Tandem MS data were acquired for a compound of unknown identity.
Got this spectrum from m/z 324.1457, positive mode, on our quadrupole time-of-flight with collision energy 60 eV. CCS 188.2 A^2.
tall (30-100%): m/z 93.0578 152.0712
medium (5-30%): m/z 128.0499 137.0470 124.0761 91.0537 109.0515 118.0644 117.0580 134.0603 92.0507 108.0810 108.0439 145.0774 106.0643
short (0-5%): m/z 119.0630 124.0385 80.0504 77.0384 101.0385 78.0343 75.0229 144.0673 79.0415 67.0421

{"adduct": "[M+H]+", "neutral_mass": "323.1382", "diagnostic_ions": "77.0384 = phenyl", "formula": "C17H17N5O2", "rdbe": "12", "smiles": "CCc1cnccc1C(=O)Nc1ccc(-n2cc(CO)nn2)cc1"}
